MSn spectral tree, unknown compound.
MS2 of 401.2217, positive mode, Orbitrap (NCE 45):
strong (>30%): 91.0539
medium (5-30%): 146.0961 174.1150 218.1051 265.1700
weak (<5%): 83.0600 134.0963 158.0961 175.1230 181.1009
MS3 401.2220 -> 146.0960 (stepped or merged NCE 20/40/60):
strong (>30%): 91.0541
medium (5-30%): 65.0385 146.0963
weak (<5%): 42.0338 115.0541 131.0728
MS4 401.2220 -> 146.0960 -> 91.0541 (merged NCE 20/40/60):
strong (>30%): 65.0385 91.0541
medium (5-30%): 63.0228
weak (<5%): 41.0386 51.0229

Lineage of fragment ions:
C26H29N2O2+ -(C16H17NO2)-> C10H12N+ -(C3H5N)-> C7H7+
ADDUCT	[M+H]+
FORMULA	C26H28N2O2
SMILES	C(c1ccccc1)N1CCN(Cc2ccccc2)C(C(=O)OCc2ccccc2)C1
